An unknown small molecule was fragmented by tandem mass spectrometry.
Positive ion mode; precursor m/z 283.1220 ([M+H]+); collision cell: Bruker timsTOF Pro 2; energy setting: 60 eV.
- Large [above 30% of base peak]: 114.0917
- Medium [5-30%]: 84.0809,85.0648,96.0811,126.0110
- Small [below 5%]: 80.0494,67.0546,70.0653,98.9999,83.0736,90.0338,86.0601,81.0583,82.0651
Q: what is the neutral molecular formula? C14H19ClN2O2
Identify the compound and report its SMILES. O=C(CCN1CCCC1CO)Nc1ccccc1Cl
Proposed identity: N-(2-chlorophenyl)-3-[(2S)-2-(hydroxymethyl)pyrrolidin-1-yl]propanamide
